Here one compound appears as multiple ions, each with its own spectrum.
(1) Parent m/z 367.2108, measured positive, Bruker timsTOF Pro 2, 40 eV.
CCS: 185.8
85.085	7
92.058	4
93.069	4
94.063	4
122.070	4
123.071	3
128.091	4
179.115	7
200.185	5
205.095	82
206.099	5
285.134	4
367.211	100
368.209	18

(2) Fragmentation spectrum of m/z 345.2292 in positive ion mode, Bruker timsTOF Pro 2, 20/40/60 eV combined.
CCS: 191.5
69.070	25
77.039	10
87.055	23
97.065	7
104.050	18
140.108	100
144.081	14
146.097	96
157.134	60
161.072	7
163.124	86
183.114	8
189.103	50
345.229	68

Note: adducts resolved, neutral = 344.2216 from 367.2108 as [M+Na]+; 344.2219 from 345.2292 as [M+H]+.
formula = C19H28N4O2
fragments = from the [M+Na]+ precursor, 285.134 C15H17N4O2+, 205.095 C9H14N2NaO2+, 179.115 C8H16N2NaO+, 122.070 C6H8N3+, 94.063 C4H9NNa+
name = N-(2-{[(1-phenylpyrrolidin-3-yl)carbamoyl]amino}ethyl)cyclopentanecarboxamide
smiles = O=C(NCCNC(=O)C1CCCC1)NC1CCN(c2ccccc2)C1
